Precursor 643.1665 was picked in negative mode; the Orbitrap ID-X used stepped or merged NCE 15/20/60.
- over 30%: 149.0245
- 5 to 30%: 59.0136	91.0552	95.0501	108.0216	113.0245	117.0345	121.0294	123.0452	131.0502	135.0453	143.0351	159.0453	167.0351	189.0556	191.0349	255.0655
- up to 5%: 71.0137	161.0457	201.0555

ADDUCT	[M+HCOO]-
NEUTRAL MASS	598.1686
DIAGNOSTIC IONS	59.0136 = acetate or sugar cross-ring ion
FORMULA	C30H30O13
NP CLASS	Shikimates and Phenylpropanoids / Phenylethanoids (C6-C2) / Phenylethanoids
NAME	Jacaglabroside b
SMILES	O=C1C=CC(O)(CC(=O)OCC2OC(OC(=O)CC3(O)C=CC(=O)C=C3)C(OC(=O)Cc3ccccc3)C(O)C2O)C=C1
REPORTED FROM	Jacaranda glabra
